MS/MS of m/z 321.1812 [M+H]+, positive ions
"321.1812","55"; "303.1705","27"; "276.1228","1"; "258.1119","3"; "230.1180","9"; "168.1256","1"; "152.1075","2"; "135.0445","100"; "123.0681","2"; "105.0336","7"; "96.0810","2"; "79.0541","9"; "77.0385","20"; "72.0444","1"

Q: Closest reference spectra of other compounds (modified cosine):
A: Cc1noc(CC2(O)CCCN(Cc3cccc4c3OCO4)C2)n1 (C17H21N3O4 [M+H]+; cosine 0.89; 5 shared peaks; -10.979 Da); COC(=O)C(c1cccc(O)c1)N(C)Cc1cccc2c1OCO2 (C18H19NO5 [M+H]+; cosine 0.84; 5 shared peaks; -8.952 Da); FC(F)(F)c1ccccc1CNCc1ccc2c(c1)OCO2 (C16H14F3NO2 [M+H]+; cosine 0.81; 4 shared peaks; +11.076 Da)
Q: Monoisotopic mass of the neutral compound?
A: 320.1736
Q: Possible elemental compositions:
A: C17H24N2O4 (+1.0 ppm), C8H23F3N8S (+6.5 ppm), C17H24F4O (-7.5 ppm), C17H25ClN4 (-8.9 ppm); 26 CHNOPSFCl formulas within 10 ppm
Q: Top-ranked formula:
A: C17H24N2O4
Q: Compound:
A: 2-{1-[(1,3-dioxaindan-4-yl)methyl]-3-hydroxypiperidin-3-yl}-N,N-dimethylacetamide
Q: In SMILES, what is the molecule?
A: CN(C)C(=O)CC1(O)CCCN(Cc2cccc3c2OCO3)C1
Q: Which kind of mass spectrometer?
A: Bruker timsTOF Pro 2
Q: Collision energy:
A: stepped 20/40/60 eV
Q: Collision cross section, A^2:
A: 172.5
